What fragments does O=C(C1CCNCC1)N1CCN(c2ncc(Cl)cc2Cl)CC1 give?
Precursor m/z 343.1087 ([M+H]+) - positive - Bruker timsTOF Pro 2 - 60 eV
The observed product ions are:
77.0392 = 7.8 [C6H5+], 84.0812 = 42.2 [C5H10N+], 93.0582 = 7.3 [C6H7N+], 94.0658 = 32.1 [C6H8N+], 112.0762 = 28.6 [C6H10NO+], 145.9562 = 8.5 [C5H2Cl2N+], 153.0219 = 8.4 [C7H6ClN2+], 161.9875 = 7.8, 162.9836 = 6.4 [C5H5Cl2N2+], 186.9840 = 6.1 [C7H5Cl2N2+], 188.9986 = 100.0 [C7H7Cl2N2+]
